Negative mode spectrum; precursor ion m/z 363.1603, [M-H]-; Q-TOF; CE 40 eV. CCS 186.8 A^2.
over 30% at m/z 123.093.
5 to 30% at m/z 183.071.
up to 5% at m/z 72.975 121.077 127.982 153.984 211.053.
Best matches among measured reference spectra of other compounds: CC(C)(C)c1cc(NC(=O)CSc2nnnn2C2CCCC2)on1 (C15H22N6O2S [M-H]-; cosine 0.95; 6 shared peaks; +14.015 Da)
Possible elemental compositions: C16H24N6O2S (-1.6 ppm), C24H25FS (+4.1 ppm), C15H29Cl2F3N2 (+4.4 ppm), C13H23ClF2N8 (-7.3 ppm), C18H22F2N4O2 (-9.6 ppm); 70 CHNOPSFCl formulas within 10 ppm
Determine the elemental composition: C16H24N6O2S
Any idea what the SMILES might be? n1nnn(C2CCCCC2)c1SCC(=O)Nc1cc(C(C)(C)C)no1
